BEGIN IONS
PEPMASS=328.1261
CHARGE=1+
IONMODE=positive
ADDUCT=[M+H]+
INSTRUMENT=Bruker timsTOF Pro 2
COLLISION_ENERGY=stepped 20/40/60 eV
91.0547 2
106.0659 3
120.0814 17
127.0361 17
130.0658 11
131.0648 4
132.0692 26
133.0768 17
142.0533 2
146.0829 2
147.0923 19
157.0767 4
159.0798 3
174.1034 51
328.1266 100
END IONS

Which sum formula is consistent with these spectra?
C18H15F2N3O
Functional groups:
amide, benzene ring, pyrazole, aryl fluoride
Compound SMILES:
Cc1ccccc1-n1nccc1NC(=O)Cc1ccc(F)cc1F
